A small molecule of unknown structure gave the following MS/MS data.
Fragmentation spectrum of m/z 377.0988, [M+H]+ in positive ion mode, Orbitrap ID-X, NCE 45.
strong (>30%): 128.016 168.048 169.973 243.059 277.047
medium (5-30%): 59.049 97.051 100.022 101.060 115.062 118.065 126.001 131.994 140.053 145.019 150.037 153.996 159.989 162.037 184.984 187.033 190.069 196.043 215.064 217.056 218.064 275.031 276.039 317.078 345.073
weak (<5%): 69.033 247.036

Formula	C18H20N2O3S2
Smiles	CCC(Sc1nc2c(c(=O)n1-c1ccc(C)cc1)SCC2)C(=O)OC
